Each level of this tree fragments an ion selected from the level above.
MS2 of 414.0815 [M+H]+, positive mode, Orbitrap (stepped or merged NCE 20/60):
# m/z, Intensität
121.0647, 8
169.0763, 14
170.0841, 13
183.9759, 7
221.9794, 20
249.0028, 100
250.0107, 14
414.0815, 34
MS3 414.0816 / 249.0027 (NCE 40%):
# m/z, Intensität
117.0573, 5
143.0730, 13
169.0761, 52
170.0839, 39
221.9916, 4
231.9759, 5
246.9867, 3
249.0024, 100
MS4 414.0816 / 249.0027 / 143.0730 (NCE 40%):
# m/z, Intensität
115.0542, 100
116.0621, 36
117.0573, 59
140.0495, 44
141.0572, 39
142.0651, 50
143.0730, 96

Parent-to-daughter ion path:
C20H21BrN3O2+, minus C9H11NO2 gives C11H10BrN2+, minus CHBrN gives C10H9N+
- Composition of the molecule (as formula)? C20H20BrN3O2
- Write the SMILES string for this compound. O=C(NCCc1ccc(O)cc1)C1CCC2=Nc3ccc(Br)cc3CN21
- Give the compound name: (Rac)-NMDAR antagonist 1
